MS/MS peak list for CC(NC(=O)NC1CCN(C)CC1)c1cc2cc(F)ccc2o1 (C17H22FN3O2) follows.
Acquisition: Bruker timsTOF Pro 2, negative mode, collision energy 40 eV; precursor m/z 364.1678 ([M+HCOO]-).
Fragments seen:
BIG PEAKS: m/z 178.067
MID-SIZE PEAKS: m/z 135.025,137.040,194.132
SMALL PEAKS: m/z 96.033,97.040,143.057,161.038
